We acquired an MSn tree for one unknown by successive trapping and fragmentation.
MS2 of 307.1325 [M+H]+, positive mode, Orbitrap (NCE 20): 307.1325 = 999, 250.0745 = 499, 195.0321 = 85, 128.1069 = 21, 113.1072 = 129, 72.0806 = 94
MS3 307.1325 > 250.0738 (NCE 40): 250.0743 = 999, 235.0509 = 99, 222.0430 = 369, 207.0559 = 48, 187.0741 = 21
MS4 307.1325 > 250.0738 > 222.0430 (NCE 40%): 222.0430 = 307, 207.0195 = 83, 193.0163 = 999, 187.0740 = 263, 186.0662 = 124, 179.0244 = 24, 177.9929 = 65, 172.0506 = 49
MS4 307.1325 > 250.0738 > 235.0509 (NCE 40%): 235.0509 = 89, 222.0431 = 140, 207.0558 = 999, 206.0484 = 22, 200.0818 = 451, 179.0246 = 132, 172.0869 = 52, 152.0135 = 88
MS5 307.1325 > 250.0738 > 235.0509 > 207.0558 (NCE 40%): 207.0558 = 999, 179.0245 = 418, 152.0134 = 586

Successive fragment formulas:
C15H20ClN4O+ -(C3H7N)-> C12H13ClN3O+ -(C2H4)-> C10H9ClN3O+
C15H20ClN4O+ -(C3H7N)-> C12H13ClN3O+ -(CH3)-> C11H10ClN3O+ -(CO)-> C10H10ClN3+
Formula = C15H19ClN4O
Smiles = C1CCN(c2ncnc3cc(OC)c(Cl)cc23)CCN1C
